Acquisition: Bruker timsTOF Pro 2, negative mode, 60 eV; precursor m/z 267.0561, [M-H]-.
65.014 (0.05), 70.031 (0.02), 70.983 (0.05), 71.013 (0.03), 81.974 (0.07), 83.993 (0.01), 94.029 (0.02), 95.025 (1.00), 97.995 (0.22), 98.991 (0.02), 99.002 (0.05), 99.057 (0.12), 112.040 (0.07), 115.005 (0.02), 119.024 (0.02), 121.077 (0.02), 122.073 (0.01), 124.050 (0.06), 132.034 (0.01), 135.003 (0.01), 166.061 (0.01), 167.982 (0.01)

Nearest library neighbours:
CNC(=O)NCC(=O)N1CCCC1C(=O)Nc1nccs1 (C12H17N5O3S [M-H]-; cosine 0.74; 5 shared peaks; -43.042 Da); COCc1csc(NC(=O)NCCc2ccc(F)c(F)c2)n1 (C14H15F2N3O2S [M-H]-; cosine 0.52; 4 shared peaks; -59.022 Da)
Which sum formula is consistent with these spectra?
C10H12N4O3S
Top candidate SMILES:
CC(=O)N1CC(C(=O)Nc2nc(C(N)=O)cs2)C1
